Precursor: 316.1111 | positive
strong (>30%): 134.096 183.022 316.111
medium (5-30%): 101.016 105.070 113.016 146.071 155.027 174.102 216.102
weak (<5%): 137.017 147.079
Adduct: [M+H]+
Formula: C16H17N3O2S
Smiles: Cc1ccc(N2CC(C(=O)Nc3nccs3)CC2=O)c(C)c1
Instrument: Orbitrap ID-X
Collision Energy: NCE 15/20/60 merged
